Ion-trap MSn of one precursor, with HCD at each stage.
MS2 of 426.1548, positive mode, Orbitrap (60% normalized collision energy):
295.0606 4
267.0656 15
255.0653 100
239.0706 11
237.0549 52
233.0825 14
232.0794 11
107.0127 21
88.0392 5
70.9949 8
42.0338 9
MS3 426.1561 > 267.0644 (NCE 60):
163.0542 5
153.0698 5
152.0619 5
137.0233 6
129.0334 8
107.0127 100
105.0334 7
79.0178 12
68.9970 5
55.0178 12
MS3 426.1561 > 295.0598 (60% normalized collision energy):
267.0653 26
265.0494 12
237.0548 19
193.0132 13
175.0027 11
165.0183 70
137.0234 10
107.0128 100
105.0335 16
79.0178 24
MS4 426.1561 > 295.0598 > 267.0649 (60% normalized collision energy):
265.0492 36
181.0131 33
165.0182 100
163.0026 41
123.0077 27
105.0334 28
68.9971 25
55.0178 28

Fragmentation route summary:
C23H24NO7+ -(C7H13NO3)-> C16H11O4+
C23H24NO7+ -(C6H13NO2)-> C17H11O5+ -(CO)-> C16H11O4+
Q: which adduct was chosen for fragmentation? [M+H]+. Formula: C23H23NO7. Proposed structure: CC(C)CC(NC(=O)COc1cc(O)c2c(=O)cc(-c3ccccc3)oc2c1)C(=O)O.
